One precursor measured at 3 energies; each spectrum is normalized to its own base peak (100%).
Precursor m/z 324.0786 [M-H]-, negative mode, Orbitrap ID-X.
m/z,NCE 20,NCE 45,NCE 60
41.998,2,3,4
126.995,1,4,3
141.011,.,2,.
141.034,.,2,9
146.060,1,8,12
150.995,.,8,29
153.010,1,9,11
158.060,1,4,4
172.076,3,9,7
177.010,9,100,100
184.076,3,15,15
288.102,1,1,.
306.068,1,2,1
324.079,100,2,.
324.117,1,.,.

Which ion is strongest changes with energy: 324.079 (C19H15ClNO2-) at the low end, 177.010 (C10H6ClO-) at the high end.
Question: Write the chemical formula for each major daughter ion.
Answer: 184.076 C12H10NO-, 177.010 C10H6ClO-, 153.010 C8H6ClO-, 150.995 C8H4ClO-, 146.060 C9H8NO-
Question: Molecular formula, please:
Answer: C19H16ClNO2
Question: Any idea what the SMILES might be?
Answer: Cc1cccc(C)c1NC(=O)C1=Cc2cc(Cl)ccc2OC=C1
